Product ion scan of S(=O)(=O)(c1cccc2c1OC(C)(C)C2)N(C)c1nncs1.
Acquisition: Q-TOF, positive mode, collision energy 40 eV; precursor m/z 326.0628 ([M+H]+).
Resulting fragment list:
- above 30% of base peak: 119.086 [C9H11+] 91.054 [C7H7+] 147.081 [C10H11O+] 116.028 [C3H6N3S+] 146.073
- 5-30%: 193.032 [C10H9O2S+] 132.057 117.070 [C9H9+] 131.050 [C9H7O+] 135.081 [C9H11O+] 163.076 211.043 [C10H11O3S+]
CCS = 163.1
